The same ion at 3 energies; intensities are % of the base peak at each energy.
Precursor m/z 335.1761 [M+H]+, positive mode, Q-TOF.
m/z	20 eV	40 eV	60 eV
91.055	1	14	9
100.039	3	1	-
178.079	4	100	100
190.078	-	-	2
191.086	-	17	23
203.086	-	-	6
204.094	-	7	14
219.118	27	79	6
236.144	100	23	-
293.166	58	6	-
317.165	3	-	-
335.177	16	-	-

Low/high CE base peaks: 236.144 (C17H18N+) / 178.079 (C14H10+).
1. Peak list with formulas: 293.166 C19H21N2O+; 236.144 C17H18N+; 219.118 C17H15+; 204.094 C16H12+; 191.086 C15H11+; 178.079 C14H10+; 91.055 C7H7+
2. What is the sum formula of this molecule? C21H22N2O2
3. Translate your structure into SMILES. CC(=O)NCC(=O)NCC1CC2c3ccccc3C1c1ccccc12
4. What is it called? 2-acetamido-N-({tetracyclo[6.6.2.0^{2,7}.0^{9,14}]hexadeca-2,4,6,9,11,13-hexaen-15-yl}methyl)acetamide
